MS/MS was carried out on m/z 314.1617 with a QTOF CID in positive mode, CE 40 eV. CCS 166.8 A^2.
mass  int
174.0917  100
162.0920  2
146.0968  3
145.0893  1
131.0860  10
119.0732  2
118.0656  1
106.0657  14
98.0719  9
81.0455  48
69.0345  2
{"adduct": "[M+H]+", "formula": "C16H19N5O2", "smiles": "O=C(NCc1ccc(N2CCCC2=O)cc1)NCc1cc[nH]n1"}
